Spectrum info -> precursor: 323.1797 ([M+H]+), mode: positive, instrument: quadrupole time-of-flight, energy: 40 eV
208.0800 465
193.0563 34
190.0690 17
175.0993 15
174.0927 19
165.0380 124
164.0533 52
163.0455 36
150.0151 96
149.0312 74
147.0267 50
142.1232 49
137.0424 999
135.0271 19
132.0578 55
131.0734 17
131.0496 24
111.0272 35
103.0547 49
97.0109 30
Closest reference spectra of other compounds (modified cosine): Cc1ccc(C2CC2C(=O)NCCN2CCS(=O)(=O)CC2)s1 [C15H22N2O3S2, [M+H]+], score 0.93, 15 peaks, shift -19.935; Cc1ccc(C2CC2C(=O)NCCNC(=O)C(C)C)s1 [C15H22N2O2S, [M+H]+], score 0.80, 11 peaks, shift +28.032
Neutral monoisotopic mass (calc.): 322.1715
Formulas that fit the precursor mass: C10H26N8S2 (+0.7 ppm), C14H24F6O (-2.2 ppm), C17H26N2O2S (+2.9 ppm), C16H28ClFO3 (+4.1 ppm); 29 CHNOPSFCl formulas within 10 ppm
Empirical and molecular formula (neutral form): C17H26N2O2S
How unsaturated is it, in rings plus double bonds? 6
Functional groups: amide; tertiary amine; morpholine; thiophene
Canonical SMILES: Cc1ccc(C2CC2C(=O)NCCN2CC(C)OC(C)C2)s1
What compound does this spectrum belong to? N-[2-(2,6-dimethylmorpholin-4-yl)ethyl]-2-(5-methylthiophen-2-yl)cyclopropane-1-carboxamide
